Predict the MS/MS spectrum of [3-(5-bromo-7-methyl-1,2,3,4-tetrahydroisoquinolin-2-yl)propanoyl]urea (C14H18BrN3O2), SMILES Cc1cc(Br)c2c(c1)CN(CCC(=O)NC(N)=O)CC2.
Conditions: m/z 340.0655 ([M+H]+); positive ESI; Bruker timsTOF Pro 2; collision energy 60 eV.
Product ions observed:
#MZ  intensity
115.0551  26
117.0707  20
129.0706  39
130.0783  100
132.0939  34
143.0740  4
144.0816  21
158.0973  36
196.9971  20
221.9930  4
236.0077  8
238.0235  44
CCS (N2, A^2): 173.7
